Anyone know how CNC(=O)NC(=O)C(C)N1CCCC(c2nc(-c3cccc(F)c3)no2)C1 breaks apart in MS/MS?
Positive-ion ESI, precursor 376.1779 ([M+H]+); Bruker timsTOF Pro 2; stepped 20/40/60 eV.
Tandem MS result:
# s (> 30 %)
110.0970 [C7H12N+]; 274.1361 [C15H17FN3O+]; 345.1374 [C17H18FN4O3+]
# m (5–30 %)
138.0920; 163.0676 [C9H8FN2+]; 181.0981; 319.1572 [C16H20FN4O2+]
# w (≤ 5 %)
376.1790 [C18H23FN5O3+]
